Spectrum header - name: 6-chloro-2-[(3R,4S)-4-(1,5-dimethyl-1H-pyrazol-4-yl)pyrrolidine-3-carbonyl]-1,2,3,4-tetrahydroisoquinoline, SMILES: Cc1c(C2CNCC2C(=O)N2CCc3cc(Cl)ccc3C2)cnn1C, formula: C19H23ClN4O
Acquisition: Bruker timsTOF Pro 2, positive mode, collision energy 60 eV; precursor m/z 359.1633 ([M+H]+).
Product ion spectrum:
strong (>30%): 109.0766
medium (5-30%): 94.0657 121.0764 123.0920 135.0923 138.1033 150.1030 163.0866 166.0425
weak (<5%): 107.0602 111.0923 115.0547 116.0613 139.0313 168.0586 176.0258
Collision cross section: 191.1
